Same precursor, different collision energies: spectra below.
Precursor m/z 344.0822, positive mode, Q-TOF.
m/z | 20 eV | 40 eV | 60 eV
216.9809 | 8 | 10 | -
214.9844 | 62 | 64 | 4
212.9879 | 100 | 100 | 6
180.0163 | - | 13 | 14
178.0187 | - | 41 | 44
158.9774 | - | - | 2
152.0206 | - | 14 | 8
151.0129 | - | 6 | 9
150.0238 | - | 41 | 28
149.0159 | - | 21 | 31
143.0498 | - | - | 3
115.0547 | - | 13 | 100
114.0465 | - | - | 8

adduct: [M+H]+
formula: C16H19Cl2NO3
smiles: OC1(CNCC2=Cc3cc(Cl)cc(Cl)c3OC2)CCOCC1
name: 4-({[(6,8-dichloro-2H-chromen-3-yl)methyl]amino}methyl)oxan-4-ol
